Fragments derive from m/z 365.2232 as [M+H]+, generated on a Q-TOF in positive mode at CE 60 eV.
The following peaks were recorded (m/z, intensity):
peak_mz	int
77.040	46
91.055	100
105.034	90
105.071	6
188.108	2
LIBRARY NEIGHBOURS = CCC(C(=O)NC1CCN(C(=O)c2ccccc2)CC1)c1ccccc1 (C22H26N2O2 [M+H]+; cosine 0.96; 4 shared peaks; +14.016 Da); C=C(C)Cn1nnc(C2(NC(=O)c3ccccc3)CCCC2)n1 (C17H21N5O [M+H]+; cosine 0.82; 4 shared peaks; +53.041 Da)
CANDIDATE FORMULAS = C10H27F3N8O3 (+0.3 ppm), C23H28N2O2 (+2.3 ppm), C18H26F2N6 (-7.6 ppm), C13H32N8S2 (-8.8 ppm); 33 CHNOPSFCl formulas within 10 ppm
FORMULA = C23H28N2O2
PRECURSOR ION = C23H29N2O2+
SMILES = CC(C)C(C(=O)NC1CCN(C(=O)c2ccccc2)CC1)c1ccccc1
